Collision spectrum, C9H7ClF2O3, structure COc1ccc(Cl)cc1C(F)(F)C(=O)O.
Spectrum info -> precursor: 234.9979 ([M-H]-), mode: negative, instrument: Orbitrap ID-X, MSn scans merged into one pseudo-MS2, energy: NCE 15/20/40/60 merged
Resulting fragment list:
# Peak m/z, height
160.9969, 100
150.9952, 19
191.0074, 12
115.0188, 4
234.9971, 4
143.0064, 3
204.9866, 3
176.9918, 2
